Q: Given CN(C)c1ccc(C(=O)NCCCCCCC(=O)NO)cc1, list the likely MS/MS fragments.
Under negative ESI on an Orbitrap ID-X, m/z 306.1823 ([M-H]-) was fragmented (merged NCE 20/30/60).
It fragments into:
Dominant (over 30%): [306.1810]
Intermediate (5 to 30%): [41.9981	71.0134]
Minor (up to 5%): [113.0603]
